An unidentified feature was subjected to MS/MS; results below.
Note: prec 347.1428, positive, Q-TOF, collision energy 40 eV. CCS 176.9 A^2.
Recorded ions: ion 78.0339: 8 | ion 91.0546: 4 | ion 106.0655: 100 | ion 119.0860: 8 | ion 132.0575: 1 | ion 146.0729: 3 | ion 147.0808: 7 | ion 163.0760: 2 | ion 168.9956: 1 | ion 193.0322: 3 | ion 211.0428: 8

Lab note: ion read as [M+H]+, so M = 347.1428 - 1.0073 = 346.1355 Da.
Of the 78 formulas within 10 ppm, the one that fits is C18H22N2O3S (+1.2 ppm, RDBE 9).
Sub-formulas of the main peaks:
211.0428 C10H11O3S+, loss of C8H12N2
147.0808 C10H11O+, loss of C8H12N2O2S
119.0860 C9H11+, loss of C9H12N2O3S
106.0655 C7H8N+, loss of C11H15NO3S
91.0546 C7H7+, loss of C11H16N2O3S; benzyl/tropylium
78.0339 C5H4N+, loss of C13H19NO3S
Fragment-to-structure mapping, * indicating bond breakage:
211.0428 *S(=O)(=O)c1cccc2c1OC(C)(C)C2
147.0808 *c1cccc2c1OC(C)(C)C2
106.0655 *C(C)c1ccccn1
78.0339 *c1ccccn1
The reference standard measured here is N,2,2-trimethyl-N-[1-(pyridin-2-yl)ethyl]-2,3-dihydro-1-benzofuran-7-sulfonamide, C18H22N2O3S, CC(c1ccccn1)N(C)S(=O)(=O)c1cccc2c1OC(C)(C)C2.
